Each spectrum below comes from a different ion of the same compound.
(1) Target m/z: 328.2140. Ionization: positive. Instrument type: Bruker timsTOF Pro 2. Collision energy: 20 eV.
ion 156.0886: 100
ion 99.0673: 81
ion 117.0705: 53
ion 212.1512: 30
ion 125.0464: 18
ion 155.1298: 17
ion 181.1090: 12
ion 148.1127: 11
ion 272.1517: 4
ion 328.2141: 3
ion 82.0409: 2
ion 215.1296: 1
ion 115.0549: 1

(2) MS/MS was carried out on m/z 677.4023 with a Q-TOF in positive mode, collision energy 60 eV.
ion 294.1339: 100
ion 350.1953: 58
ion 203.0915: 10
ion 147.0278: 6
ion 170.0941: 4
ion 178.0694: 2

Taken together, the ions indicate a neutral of 327.2067 from 328.2140 as [M+H]+, 327.2065 from 677.4023 as [2M+Na]+.
Anyone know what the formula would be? C18H25N5O. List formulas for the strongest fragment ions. from the [M+H]+ precursor, 212.1512 C9H18N5O+; 156.0886 C5H10N5O+; 125.0464 C4H5N4O+; 117.0705 C9H9+; 99.0673 C3H7N4+. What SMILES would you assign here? CN(C(=O)NCc1ncnn1C(C)(C)C)C1CCc2ccccc21.
